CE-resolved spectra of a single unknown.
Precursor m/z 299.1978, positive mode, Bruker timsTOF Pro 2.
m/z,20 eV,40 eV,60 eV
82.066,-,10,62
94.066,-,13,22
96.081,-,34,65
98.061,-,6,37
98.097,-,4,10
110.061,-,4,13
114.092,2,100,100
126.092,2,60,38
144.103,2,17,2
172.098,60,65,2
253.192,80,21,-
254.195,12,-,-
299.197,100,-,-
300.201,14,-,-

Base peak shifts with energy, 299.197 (C15H27N2O4+) first, then 114.092 (C6H12NO+) at the top of the ramp.
Adduct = [M+H]+
Fragments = 253.192 C14H25N2O2+, 172.098 C8H14NO3+, 144.103 C7H14NO2+, 126.092 C7H12NO+, 114.092 C6H12NO+, 110.061 C6H8NO+, 98.061 C5H8NO+, 96.081 C6H10N+
Formula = C15H26N2O4
Smiles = COCC1(C(=O)O)CCCN1CC(=O)N1CCCCCC1
Name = 1-[2-(azepan-1-yl)-2-oxoethyl]-2-(methoxymethyl)pyrrolidine-2-carboxylic acid
